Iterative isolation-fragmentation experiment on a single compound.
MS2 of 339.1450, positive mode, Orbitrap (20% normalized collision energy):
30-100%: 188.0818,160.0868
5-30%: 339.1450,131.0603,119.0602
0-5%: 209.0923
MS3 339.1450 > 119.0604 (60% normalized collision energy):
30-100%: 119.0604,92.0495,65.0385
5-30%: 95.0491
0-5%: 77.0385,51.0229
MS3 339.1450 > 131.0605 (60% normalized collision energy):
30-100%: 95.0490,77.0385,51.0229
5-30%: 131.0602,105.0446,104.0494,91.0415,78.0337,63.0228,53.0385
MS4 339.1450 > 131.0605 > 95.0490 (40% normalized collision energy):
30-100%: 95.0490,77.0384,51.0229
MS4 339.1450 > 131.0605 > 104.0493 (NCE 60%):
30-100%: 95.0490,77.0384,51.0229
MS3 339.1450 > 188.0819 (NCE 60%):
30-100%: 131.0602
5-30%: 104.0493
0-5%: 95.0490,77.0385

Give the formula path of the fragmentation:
C18H19N4O3+ -(C11H12N2O3)-> C7H7N2+
C18H19N4O3+ -(C10H12N2O3)-> C8H7N2+ -(CHN)-> C7H6N+
C18H19N4O3+ -(C8H9NO2)-> C10H10N3O+
Question: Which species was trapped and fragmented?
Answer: [M+H]+
Question: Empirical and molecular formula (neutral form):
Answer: C18H18N4O3
Question: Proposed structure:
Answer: O=C(CNCn1cnc2ccccc21)Nc1ccccc1C(=O)OC
